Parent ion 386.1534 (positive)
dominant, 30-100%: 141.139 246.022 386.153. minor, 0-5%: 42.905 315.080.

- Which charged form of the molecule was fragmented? [M+H]+
- Possible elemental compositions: C20H23N3O3S (+0.3 ppm), C12H25ClFN7O2S (-0.5 ppm), C13H20FN9O2S (+4.3 ppm); 53 CHNOPSFCl formulas within 5 ppm
- What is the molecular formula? C20H23N3O3S
- Major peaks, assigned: 246.022 C12H8NO3S+, 141.139 C8H17N2+
- Deduced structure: O=C(Cc1csc(-c2ccc3c(c2)OCO3)n1)N1CCC(N2CCCC2)C1
- Instrument: Orbitrap ID-X
- CE: 20% (normalized)
